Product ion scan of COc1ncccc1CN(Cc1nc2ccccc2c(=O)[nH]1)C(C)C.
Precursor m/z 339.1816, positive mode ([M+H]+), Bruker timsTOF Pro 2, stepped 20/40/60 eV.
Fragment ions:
abundant [over 30%] | 92.050, 122.061, 193.134, 339.182
less abundant [5 to 30%] | 94.066, 216.114
low abundance [up to 5%] | 65.040, 78.035, 147.056, 174.067, 268.109
